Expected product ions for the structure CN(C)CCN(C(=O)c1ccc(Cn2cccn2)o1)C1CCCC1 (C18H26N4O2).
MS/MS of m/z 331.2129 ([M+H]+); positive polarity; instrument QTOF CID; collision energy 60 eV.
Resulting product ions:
67.054,4
72.044,10
72.081,3
77.039,5
78.034,4
79.018,22
81.034,18
85.076,8
94.065,13
95.049,14
108.021,4
120.045,15
122.024,22
122.060,24
150.056,100
CCS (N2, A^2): 179.7
